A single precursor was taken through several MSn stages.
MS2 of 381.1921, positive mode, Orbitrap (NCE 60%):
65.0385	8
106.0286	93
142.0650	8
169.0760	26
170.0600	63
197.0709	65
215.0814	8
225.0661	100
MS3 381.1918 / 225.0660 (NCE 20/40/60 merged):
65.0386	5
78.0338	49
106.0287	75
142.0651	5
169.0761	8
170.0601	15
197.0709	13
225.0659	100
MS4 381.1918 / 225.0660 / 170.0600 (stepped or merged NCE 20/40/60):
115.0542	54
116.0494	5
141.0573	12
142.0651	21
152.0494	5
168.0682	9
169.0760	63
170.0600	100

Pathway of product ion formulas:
C21H25N4O3+, minus C8H16N2O gives C13H9N2O2+, minus C2HNO gives C11H8NO+
adduct: [M+H]+
formula: C21H24N4O3
smiles: C1CN(C(=O)c2cccc(NC(=O)c3cccnc3)c2)CCCN1C(=O)CC
